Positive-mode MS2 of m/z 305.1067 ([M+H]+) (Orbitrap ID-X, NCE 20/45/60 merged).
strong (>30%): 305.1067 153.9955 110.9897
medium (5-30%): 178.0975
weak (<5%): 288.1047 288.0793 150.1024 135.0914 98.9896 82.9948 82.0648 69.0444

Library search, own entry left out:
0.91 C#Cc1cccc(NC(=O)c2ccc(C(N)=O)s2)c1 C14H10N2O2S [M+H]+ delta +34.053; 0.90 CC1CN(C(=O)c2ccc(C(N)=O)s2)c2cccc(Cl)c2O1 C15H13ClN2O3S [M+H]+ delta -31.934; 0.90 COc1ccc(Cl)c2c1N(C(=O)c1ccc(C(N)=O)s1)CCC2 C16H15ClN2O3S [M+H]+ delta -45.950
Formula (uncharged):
C14H16N4O2S
Proposed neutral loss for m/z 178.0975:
C5H5NOS
Report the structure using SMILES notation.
NC(=O)c1ccc(C(=O)N2CCC(c3ncc[nH]3)CC2)s1
What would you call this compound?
5-[4-(1H-imidazol-2-yl)piperidine-1-carbonyl]thiophene-2-carboxamide
